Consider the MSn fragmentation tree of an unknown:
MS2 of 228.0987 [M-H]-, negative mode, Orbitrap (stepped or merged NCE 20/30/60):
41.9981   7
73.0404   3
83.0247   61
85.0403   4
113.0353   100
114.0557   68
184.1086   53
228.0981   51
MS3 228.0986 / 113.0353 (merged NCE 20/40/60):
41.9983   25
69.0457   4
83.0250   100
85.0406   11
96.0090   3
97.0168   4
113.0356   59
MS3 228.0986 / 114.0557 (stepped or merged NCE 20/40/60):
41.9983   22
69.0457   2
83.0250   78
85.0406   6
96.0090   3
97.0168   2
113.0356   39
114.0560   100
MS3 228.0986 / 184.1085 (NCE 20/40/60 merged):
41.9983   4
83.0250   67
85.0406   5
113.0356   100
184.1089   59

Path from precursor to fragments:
C9H14N3O4-, minus C5H9NO2 gives C4H5N2O2-
C9H14N3O4-, minus C4H6N2O2 gives C5H8NO2-
C9H14N3O4-, minus CO2 gives C8H14N3O2-
1. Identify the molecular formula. C9H15N3O4
2. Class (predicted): Amino acids, peptides, and analogues
3. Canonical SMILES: NCC(=O)NCC(=O)N1CCCC1C(=O)O
4. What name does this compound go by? H-Gly-Gly-Pro-OH
